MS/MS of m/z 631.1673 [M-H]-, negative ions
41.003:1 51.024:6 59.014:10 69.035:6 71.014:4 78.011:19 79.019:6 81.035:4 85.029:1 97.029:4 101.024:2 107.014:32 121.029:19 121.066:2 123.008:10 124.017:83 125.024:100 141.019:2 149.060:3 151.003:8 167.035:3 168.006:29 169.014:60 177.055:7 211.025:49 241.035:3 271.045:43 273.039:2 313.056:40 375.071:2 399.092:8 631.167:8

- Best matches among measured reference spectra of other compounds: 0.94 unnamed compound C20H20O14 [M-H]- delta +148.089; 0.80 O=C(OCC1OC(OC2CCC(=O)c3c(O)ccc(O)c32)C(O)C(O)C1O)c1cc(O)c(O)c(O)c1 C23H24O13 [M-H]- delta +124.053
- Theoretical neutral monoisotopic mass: 632.1741
- Based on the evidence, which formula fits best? C30H32O15
- Predicted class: Lipids and lipid-like molecules > Prenol lipids
- Natural-product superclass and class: Terpenoids > Monoterpenoids > Pinane monoterpenoids
- Name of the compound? galloylpaeoniflorin
- Suggested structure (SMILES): c1ccccc1C(=O)OCC12C3OC4(O)CC(C)(O3)C1(OC1OC(COC(=O)c3cc(O)c(O)c(O)c3)C(O)C(O)C1O)CC42
- MS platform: Orbitrap ID-X, MSn scans merged into one pseudo-MS2
- Energy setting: merged NCE 20/40/45/60
